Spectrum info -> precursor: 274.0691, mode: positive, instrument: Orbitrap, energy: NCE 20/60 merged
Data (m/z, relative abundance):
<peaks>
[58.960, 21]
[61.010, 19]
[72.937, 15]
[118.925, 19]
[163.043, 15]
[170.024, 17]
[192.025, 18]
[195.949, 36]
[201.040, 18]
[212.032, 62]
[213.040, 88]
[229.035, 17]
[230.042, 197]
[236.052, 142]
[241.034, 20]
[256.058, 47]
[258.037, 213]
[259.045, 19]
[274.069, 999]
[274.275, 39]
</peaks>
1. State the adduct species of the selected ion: [M+H]+
2. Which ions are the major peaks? 258.037 C11H7F3NO3+; 236.052 C12H8F2NO2+; 230.042 C10H7F3NO2+; 213.040 C10H6F3NO+; 212.032 C10H5F3NO+
3. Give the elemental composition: C12H10F3NO3
4. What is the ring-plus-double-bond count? 7
5. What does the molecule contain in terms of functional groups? methoxy; benzene ring; pyridine; trifluoromethyl
6. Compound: 6,7-Dimethoxy-4-(trifluoromethyl)quinolin-2(1H)-one
7. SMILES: COc1cc2[nH]c(=O)cc(C(F)(F)F)c2cc1OC
